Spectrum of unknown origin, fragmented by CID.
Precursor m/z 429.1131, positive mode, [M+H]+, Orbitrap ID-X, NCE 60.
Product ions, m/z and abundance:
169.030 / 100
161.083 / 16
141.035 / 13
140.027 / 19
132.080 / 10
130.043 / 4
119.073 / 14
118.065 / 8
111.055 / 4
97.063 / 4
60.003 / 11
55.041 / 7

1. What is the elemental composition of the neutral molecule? C21H21ClN4O2S
2. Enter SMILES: Cc1cc(OCc2nnc(SCC(=O)N3CCc4ccccc43)n2C)ccc1Cl
